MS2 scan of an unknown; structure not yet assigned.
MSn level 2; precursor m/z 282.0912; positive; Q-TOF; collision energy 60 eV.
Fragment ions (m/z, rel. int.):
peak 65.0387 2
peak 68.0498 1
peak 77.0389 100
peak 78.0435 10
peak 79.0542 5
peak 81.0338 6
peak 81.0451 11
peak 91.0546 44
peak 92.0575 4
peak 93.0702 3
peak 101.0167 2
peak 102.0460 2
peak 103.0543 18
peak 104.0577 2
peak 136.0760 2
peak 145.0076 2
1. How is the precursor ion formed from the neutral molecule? [M+H]+
2. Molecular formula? C12H15N3O3S
3. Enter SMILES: Cn1cnc(S(=O)(=O)N2CCCC2c2ccco2)c1
